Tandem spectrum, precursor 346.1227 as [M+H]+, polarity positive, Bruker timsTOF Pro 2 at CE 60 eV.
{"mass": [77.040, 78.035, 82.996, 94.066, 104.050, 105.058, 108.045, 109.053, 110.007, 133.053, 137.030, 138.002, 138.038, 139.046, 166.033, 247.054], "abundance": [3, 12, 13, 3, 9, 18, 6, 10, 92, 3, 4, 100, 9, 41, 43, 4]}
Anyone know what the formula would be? C17H19N3O3S
Identify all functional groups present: amide, thioether, benzene ring, pyridine
Name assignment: 6-(ethylsulfanyl)-N-{4-[(methylcarbamoyl)methoxy]phenyl}pyridine-3-carboxamide
Inferred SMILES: c1cc(OCC(=O)NC)ccc1NC(=O)c1ccc(SCC)nc1
